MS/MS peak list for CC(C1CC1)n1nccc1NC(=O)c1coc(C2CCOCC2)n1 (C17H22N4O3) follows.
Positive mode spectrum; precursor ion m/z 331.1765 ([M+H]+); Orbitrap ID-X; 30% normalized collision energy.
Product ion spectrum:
41.0386 2 C3H5+
69.0698 31 C5H9+
85.0648 2 C5H9O+
145.0759 3
151.0615 10 C6H7N4O+
178.0978 4 C9H12N3O+
198.0762 55
245.1035 52 C12H13N4O2+
263.1141 100 C12H15N4O3+
331.1756 4 C17H23N4O3+
